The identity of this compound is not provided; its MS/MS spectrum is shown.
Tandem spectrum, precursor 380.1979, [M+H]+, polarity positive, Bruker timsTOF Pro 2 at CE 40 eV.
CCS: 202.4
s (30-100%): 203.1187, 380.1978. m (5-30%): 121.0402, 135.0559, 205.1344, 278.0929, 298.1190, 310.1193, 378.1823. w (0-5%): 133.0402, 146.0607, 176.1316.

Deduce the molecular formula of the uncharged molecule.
C22H25N3O3
Structure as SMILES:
COC(=O)c1ccc2c(c1)CCN2C(=O)c1ccc(N2CCCCCC2)nc1
